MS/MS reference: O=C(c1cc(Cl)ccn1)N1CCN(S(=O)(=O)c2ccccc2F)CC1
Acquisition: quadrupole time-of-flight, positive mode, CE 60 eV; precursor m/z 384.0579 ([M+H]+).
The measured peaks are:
# Abundant (above 30% of base peak)
111.995
# Less abundant (5-30%)
76.018 139.991
# Low abundance (below 5%)
95.029 68.050 83.060 75.010
CCS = 178.9
